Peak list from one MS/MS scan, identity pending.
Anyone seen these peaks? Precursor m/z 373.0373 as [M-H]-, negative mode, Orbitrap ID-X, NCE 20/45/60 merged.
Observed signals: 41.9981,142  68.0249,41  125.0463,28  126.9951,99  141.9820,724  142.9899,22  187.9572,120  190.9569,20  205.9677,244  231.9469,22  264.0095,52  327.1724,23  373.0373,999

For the [M-H]- case the neutral comes to 373.0373 + 1.0073 = 374.0446 Da.
Formula: C13H15ClN4O5S, -1.6 ppm, RDBE 8 (one of 93 candidates at 5 ppm).
Interpretation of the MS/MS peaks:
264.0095 C9H11ClNO4S-, loss of C4H3N3O
205.9677 C6H5ClNO3S-, loss of C7H9N3O2
187.9572 C6H3ClNO2S-, loss of C7H11N3O3
126.9951 C6H4ClO-, loss of C7H10N4O4S
68.0249 C2H2N3-, loss of C11H12ClNO5S
41.9981 CNO-, loss of C12H14ClN3O4S; cyanate
Assign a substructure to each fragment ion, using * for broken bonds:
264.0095 *NS(=O)(=O)c1cc(Cl)ccc1OCCOC
205.9677 *NS(=O)(=O)c1cc(Cl)ccc1O*
187.9572 *NS(=O)(=O)c1cc(Cl)ccc1*
126.9951 *Oc1ccc(Cl)cc1*
Verdict: n1cnn(CC(=O)NS(=O)(=O)c2cc(Cl)ccc2OCCOC)c1 (formula C13H15ClN4O5S).
